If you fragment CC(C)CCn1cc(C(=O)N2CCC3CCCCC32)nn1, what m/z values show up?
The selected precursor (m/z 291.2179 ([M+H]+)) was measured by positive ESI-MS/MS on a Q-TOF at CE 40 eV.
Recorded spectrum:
# Peak m/z|Rel. Int.|label
67.054|576|C5H7+
71.085|372|C5H11+
79.054|336|C6H7+
80.050|407|C5H6N+
81.070|426|C6H9+
98.097|491|C6H12N+
109.101|599|C8H13+
122.097|474|C8H12N+
124.113|954|C8H14N+
140.107|959|C8H14NO+
164.107|425|
166.098|999|C8H12N3O+
CCS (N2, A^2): 175.3
